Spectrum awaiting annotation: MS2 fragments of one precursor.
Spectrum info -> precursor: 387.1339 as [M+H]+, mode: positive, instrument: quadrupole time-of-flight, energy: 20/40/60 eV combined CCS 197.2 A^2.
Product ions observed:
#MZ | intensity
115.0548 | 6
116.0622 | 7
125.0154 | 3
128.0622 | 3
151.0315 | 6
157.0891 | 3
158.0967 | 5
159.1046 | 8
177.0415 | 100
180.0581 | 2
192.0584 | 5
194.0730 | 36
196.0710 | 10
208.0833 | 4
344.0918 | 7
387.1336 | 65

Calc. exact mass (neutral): 386.1258
Which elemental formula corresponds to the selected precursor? C18H20ClN6O2+
Write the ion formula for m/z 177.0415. C7H5N4O2+
Precursor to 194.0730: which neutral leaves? C7H7N5O2
Which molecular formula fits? C18H19ClN6O2
Ring/double-bond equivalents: 12
2D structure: CN1CCC(NC(=O)c2nn(C)c3c(=O)[nH]cnc23)C1c1ccc(Cl)cc1
